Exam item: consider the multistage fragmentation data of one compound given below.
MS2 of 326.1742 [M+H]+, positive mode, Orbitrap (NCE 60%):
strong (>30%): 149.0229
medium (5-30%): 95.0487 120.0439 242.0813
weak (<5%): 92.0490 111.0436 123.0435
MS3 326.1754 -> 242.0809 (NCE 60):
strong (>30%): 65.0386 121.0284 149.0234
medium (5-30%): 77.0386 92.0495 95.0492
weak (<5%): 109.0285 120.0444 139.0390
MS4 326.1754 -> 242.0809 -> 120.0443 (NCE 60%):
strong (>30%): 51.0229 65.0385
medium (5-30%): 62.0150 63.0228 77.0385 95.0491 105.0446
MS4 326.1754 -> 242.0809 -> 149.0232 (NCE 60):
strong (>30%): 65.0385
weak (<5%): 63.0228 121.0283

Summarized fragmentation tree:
C20H24NO3+ -(C6H12)-> C14H12NO3+ -(C7H6O2)-> C7H6NO+
C20H24NO3+ -(C6H12)-> C14H12NO3+ -(C6H7N)-> C8H5O3+
- Which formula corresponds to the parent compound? C20H23NO3
- Any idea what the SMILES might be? CC(C)c1cccc(C(C)C)c1NC(=O)c1ccc2c(c1)OCO2
